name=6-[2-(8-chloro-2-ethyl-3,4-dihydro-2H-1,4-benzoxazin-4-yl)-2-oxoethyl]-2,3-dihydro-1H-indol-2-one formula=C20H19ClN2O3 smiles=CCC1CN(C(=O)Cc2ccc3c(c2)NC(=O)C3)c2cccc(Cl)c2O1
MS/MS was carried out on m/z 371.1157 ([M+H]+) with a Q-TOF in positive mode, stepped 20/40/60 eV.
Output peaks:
mz	Relative [%]	Annotation
91.0551	8	C7H7+
118.0659	6	C8H8N+
120.0452	3	C7H6NO+
146.0607	100	C9H8NO+
156.0218	12	C7H7ClNO+
163.0997	8
198.0689	43	C10H13ClNO+
371.1165	18	C20H20ClN2O3+
CCS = 192.6
